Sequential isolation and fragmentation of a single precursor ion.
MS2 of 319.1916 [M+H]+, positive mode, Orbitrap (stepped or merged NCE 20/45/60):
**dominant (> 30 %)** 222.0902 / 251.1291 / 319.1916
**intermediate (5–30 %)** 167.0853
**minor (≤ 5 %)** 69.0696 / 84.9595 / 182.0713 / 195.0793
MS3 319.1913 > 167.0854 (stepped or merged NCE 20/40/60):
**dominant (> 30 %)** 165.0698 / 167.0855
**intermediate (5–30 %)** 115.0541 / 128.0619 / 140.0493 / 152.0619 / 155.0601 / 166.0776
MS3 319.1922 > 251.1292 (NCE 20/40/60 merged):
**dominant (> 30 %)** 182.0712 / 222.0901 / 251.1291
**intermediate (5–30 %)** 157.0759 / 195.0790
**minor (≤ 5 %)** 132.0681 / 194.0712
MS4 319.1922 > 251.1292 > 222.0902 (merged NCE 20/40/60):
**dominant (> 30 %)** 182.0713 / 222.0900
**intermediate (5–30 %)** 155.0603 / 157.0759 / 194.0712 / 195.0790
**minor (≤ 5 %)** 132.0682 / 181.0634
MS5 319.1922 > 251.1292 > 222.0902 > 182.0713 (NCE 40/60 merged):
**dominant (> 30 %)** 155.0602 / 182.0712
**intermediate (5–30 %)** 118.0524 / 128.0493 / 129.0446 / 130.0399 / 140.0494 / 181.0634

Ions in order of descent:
C20H23N4+ -(C5H8)-> C15H15N4+ -(C2H5)-> C13H10N4+ -(C2H2N)-> C11H8N3+
1. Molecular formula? C20H22N4
2. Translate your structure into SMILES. c1ccc2nc3c(C#N)c(CCC)cc(NC4CCCC4)n3c2c1
